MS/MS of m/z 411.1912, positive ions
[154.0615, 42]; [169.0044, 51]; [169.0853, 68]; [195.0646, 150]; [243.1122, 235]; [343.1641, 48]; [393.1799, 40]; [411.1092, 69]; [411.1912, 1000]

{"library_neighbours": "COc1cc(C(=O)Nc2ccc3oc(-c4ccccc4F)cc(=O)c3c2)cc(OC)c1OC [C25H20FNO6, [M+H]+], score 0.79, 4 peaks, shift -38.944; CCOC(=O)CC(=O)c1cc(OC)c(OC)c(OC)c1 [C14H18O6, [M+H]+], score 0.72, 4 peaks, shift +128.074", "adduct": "[M+H]+", "formula": "C23H26N2O5", "precursor_ion": "C23H27N2O5+", "fragments": "243.1122 C14H15N2O2+; 195.0646 C10H11O4+; 169.0853 C9H13O3+", "smiles": "c1c(C(=O)Nc2ccc3c(c2)N(C(=O)C2CC2)CCC3)cc(OC)c(OC)c1OC", "instrument": "Orbitrap ID-X", "collision_energy": "20% (normalized)"}
